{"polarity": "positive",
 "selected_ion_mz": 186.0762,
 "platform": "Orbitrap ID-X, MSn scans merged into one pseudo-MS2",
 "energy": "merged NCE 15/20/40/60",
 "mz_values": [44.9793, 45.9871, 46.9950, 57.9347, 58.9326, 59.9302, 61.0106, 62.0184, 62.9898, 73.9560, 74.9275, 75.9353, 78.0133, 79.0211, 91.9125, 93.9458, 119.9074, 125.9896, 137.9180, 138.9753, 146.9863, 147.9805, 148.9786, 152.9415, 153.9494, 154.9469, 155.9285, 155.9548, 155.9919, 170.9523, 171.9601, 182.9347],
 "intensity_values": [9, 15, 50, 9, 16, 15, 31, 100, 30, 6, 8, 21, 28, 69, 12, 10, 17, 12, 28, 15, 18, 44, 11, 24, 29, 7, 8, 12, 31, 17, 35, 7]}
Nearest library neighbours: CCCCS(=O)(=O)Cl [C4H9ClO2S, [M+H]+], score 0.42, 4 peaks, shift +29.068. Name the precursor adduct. [M+H-2H2O]+. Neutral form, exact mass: 221.0899. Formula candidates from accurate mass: C8H15NO6 (+0.5 ppm), C9H19NOS2 (-3.4 ppm). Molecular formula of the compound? C8H15NO6. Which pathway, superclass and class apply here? Carbohydrates > Aminosugars and aminoglycosides. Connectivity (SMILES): CC(=O)NC1C(O)OC(CO)C(O)C1O. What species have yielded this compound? Homo sapiens, Escherichia coli, among others.
